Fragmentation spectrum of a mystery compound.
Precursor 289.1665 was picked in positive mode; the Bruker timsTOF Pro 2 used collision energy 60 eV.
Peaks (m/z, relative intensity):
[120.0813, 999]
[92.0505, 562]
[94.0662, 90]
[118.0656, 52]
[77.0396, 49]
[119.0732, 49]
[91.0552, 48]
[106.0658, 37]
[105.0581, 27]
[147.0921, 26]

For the [M+H]+ case the neutral comes to 289.1665 - 1.0073 = 288.1592 Da.
Accurate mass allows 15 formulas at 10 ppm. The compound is C15H20N4O2 (+2.1 ppm, 8 rings plus double bonds).
Major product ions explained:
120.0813 C8H10N+, loss of C7H11N3O2
119.0732 C8H9N+, loss of C7H12N3O2
118.0656 C8H8N+, loss of C7H13N3O2
94.0662 C6H8N+, loss of C9H13N3O2
92.0505 C6H6N+, loss of C9H15N3O2
91.0552 C7H7+, loss of C8H14N4O2
77.0396 C6H5+, loss of C9H16N4O2
Rough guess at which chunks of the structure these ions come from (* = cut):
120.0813 *C(C)c1cc(C)ccn1
119.0732 *C(C)c1cc(C)ccn1
118.0656 *C(C)c1cc(C)ccn1
94.0662 *c1cc(C)ccn1
Record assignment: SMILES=Cc1ccnc(C(C)N2CC(OCc3nc(C)no3)C2)c1; formula=C15H20N4O2
